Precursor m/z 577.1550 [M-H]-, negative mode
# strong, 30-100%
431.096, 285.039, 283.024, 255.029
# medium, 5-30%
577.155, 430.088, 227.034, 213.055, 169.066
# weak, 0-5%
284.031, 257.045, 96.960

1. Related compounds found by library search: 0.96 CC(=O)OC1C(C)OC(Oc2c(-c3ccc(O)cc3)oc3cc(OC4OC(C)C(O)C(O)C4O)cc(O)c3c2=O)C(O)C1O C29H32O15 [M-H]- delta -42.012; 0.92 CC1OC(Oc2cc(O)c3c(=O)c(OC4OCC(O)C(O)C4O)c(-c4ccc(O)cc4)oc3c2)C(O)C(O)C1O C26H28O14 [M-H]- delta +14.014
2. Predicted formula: C27H30O14
3. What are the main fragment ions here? 285.039 C15H9O6-; 283.024 C15H7O6-; 255.029 C14H7O5-
4. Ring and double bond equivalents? 13
5. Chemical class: Phenylpropanoids and polyketides > Flavonoids > Flavonoid glycosides
6. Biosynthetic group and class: Shikimates and Phenylpropanoids > Flavonoids > Flavonols
7. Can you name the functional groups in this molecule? phenol, alcohol, glycoside, benzene ring
8. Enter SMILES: CC1OC(Oc2cc(O)c3c(=O)c(OC4OC(C)C(O)C(O)C4O)c(-c4ccc(O)cc4)oc3c2)C(O)C(O)C1O
9. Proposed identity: Kaempferitrin
10. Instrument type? Orbitrap ID-X
11. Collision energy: merged NCE 20/30/60
